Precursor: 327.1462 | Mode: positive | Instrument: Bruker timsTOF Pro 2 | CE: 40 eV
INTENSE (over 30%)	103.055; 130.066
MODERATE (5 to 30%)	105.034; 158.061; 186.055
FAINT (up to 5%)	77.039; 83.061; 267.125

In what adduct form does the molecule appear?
[M+H]+
Annotated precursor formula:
C17H19N4O3+
Peak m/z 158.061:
C10H8NO+
Key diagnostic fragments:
77.039 = phenyl
MolecularFormula:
C17H18N4O3
IHD?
11
Identity:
N-(2-{5-[(2-phenyl-1,3-oxazol-4-yl)methyl]-1,2,4-oxadiazol-3-yl}propan-2-yl)acetamide
Connectivity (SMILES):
CC(=O)NC(C)(C)c1noc(Cc2coc(-c3ccccc3)n2)n1
